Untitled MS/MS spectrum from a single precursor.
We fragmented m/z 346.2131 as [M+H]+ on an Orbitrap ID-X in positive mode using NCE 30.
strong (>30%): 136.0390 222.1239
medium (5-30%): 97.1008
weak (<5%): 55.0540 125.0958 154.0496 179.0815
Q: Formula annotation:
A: C19H27N3O3
Q: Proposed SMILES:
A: COc1ncccc1C(=O)N1CCN(C(=O)CC2CCCCC2)CC1
